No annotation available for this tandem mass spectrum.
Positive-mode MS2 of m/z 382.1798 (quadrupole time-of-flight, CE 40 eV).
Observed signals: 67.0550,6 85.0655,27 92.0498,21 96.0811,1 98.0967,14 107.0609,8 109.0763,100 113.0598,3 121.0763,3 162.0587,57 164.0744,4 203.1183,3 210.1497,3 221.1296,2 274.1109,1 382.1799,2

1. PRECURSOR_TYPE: [M+H]+
2. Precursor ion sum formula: C18H28N3O4S+
3. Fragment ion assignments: 162.0587 C6H12NO2S+, 109.0763 C6H9N2+, 85.0655 C5H9O+
4. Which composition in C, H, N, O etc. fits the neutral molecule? C18H27N3O4S
5. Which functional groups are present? amide, sulfonamide, pyridine, piperidine
6. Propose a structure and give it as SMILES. O=C(C1CCOCC1)N1CCCC(CS(=O)(=O)NCc2ccccn2)C1
